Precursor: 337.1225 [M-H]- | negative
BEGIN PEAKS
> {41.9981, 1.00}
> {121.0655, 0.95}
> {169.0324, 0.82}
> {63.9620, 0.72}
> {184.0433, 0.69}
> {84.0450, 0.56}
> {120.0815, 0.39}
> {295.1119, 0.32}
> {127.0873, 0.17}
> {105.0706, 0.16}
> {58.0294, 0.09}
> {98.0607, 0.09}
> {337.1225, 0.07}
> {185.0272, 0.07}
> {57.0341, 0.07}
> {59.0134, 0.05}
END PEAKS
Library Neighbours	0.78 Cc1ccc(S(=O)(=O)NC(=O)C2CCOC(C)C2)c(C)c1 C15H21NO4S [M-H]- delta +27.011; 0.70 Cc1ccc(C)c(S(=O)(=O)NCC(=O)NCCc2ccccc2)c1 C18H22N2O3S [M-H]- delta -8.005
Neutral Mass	338.1300
Formula	C16H22N2O4S
Smiles	CC(=O)N1CCCC(C(=O)NS(=O)(=O)c2ccc(C)c(C)c2)C1
Instrument	Orbitrap ID-X
Collision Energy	NCE 60
